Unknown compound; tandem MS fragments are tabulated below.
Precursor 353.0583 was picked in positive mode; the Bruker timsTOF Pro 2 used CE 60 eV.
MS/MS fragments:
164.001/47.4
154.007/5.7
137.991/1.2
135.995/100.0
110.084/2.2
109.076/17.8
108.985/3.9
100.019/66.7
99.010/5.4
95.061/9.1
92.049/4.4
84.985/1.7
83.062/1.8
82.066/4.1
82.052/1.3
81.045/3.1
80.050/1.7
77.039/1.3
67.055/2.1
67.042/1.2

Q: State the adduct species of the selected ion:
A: [M+H]+
Q: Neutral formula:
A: C13H13ClN6O2S
Q: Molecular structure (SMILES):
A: c1(Cl)cc(S(=O)(=O)NC2CCc3nnnn3CC2)ccc1C#N
